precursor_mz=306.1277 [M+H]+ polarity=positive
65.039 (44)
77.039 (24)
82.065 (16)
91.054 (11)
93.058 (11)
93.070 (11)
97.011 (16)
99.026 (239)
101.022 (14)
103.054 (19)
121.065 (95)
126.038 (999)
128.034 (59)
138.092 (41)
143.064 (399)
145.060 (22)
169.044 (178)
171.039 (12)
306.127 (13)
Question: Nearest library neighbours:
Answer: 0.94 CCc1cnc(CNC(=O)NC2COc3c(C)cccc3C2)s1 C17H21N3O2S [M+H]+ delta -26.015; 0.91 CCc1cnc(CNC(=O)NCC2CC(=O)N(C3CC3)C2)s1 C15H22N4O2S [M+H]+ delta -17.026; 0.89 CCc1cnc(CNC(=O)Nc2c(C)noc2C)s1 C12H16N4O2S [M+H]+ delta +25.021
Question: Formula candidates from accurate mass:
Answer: C15H19N3O2S (+2.1 ppm), C13H24NO3PS (-3.4 ppm), C8H16FN9OS (+7.1 ppm); 40 CHNOPSFCl formulas within 10 ppm
Question: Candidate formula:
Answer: C15H19N3O2S
Question: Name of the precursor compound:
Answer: 3-[(5-ethyl-1,3-thiazol-2-yl)methyl]-1-[2-(4-hydroxyphenyl)ethyl]urea
Question: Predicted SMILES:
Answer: CCc1cnc(CNC(=O)NCCc2ccc(O)cc2)s1
Question: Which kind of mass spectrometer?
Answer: Bruker timsTOF Pro 2
Question: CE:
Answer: stepped 20/40/60 eV
Question: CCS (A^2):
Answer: 164.1
